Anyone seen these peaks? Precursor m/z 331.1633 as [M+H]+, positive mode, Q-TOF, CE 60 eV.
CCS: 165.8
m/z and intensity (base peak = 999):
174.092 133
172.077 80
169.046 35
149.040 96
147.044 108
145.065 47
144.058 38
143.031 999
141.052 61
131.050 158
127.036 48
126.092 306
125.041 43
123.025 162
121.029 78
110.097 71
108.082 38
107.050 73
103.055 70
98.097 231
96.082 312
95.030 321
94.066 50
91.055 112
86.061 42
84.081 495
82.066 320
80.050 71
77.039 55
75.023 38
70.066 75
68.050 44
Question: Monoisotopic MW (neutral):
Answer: 330.1555
Question: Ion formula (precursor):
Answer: C16H22F3N2O2+
Question: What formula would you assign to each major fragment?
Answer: 126.092 C7H12NO+, 98.097 C6H12N+, 96.082 C6H10N+, 84.081 C5H10N+, 82.066 C5H8N+
Question: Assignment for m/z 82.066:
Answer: C5H8N+
Question: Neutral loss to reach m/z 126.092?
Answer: C9H10F3NO
Question: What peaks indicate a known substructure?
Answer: 70.066 = pyrrolinium (proline/pyrrolidine immonium)
Question: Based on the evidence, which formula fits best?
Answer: C16H21F3N2O2
Question: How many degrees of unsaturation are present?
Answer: 6
Question: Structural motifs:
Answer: amide; secondary amine; benzene ring; pyrrolidine; trifluoromethyl
Question: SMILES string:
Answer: CNCC1CCN(C(=O)C(C)Oc2ccccc2C(F)(F)F)C1
